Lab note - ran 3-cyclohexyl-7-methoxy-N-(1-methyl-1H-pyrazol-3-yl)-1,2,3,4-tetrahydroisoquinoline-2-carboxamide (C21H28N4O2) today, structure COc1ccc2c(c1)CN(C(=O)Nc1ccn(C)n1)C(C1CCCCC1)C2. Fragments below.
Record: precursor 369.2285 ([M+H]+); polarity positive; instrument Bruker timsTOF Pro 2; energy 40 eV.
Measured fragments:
147.0808 100
124.0509 41
132.0573 27
135.0809 18
161.0964 16
112.1124 15
121.0652 15
150.0917 14
246.1855 14
176.0711 12
91.0549 8
